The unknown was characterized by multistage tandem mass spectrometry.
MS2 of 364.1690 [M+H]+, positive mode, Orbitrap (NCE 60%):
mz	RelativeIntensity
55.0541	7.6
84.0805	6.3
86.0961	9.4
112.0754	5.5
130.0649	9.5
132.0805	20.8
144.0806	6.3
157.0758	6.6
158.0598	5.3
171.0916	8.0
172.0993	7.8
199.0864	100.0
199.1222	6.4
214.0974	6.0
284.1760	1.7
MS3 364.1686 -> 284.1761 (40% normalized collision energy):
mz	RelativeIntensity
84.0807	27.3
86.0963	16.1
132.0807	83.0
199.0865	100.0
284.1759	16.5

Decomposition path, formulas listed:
C18H26N3O3S+ -(CH4O2S)-> C17H22N3O+
{"formula": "C18H25N3O3S", "smiles": "Cc1ccccc1-n1ncc(C(=O)N(C)CC(C)(C)S(C)(=O)=O)c1C"}
